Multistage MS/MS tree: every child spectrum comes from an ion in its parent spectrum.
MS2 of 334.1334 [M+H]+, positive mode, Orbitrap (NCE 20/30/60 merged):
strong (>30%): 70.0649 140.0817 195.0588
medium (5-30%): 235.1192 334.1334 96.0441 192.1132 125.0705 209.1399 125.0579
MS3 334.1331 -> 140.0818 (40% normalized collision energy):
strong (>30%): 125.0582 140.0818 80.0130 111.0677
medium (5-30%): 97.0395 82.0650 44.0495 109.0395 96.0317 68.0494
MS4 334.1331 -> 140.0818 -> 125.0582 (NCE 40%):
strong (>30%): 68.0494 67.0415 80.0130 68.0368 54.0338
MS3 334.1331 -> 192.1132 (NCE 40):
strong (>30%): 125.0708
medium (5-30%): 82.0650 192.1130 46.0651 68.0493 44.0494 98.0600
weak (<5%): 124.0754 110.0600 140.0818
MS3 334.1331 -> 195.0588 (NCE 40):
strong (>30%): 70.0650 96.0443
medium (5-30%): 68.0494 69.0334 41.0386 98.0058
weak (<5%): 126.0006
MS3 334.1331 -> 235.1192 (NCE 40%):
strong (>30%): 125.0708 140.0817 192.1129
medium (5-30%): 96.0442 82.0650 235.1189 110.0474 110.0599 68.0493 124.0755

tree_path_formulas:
C15H20N5O2S+ -(C9H10N2OS)-> C6H10N3O+ -(CH3)-> C5H7N3O+
C15H20N5O2S+ -(C5H6N2OS)-> C10H14N3O+
C15H20N5O2S+ -(C6H9N3O)-> C9H11N2OS+
C15H20N5O2S+ -(C4H5NS)-> C11H15N4O2+
Question: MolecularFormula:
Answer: C15H19N5O2S
Question: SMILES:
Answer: CN(C)c1ccc(OC2CCN(C(=O)Nc3cccs3)C2)nn1
